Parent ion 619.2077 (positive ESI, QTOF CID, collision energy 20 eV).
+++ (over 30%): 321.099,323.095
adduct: [2M+Na]+
formula: C14H19ClN2O3
